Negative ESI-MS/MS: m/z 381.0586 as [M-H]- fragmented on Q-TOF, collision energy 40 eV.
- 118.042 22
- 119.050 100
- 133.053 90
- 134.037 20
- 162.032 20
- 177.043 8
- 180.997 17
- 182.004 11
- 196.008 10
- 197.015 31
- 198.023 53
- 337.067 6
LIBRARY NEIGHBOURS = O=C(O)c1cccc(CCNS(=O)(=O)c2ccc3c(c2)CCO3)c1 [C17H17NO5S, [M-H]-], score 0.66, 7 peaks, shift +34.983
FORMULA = C16H18N2O5S2
PRECURSOR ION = C16H17N2O5S2-
SMILES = CCC(C)(NS(=O)(=O)c1ccc2c(c1)CC(C(=O)O)O2)c1nccs1
NAME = 5-{[2-(1,3-thiazol-2-yl)butan-2-yl]sulfamoyl}-2,3-dihydro-1-benzofuran-2-carboxylic acid
